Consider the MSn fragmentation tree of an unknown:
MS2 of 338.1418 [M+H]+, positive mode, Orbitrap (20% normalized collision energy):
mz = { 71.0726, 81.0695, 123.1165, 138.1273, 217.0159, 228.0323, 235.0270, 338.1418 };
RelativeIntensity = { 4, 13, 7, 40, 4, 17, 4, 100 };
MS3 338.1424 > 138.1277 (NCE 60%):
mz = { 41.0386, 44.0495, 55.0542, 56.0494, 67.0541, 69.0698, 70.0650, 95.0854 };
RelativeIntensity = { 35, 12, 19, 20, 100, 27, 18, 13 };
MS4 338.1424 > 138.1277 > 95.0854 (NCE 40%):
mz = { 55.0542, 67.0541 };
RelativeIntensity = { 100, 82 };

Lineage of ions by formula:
C17H24NO4S+ -(C8H8O4S)-> C9H16N+ -(C2H5N)-> C7H11+
Which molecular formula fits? C17H23NO4S. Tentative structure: O=C(O)Cc1cccc(S(=O)(=O)N2CCC(C3CCCC3)C2)c1.
